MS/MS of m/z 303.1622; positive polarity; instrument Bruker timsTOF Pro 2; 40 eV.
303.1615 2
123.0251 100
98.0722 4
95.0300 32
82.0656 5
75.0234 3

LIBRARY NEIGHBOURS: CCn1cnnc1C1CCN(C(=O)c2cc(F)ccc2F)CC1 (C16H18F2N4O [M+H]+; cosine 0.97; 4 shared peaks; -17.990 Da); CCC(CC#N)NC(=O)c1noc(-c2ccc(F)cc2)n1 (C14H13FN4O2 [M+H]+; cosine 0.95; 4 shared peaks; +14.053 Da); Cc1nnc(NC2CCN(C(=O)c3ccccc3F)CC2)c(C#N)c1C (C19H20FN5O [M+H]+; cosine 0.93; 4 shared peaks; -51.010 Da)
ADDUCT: [M+H]+
FORMULA: C16H19FN4O
PRECURSOR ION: C16H20FN4O+
FRAGMENTS: 123.0251 C7H4FO+; 95.0300 C6H4F+; 82.0656 C5H8N+
SMILES: CCn1cnnc1C1CCN(C(=O)c2cccc(F)c2)CC1
